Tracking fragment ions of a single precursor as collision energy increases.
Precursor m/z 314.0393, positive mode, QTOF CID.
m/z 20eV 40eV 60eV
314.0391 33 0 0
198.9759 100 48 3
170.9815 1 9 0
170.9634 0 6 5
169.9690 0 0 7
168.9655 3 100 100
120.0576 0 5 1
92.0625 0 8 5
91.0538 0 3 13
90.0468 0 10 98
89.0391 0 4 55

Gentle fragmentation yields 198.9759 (C8H8BrO+) as the main ion, while stronger fragmentation makes 168.9655 (C7H6Br+) the main ion.
Q: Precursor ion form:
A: [M+H]+
Q: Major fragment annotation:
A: 198.9759 C8H8BrO+; 168.9655 C7H6Br+; 90.0468 C7H6+; 89.0391 C7H5+
Q: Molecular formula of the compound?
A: C13H16BrNO3
Q: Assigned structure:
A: c1cc(OC)c(CN2CCCC2C(=O)O)cc1Br
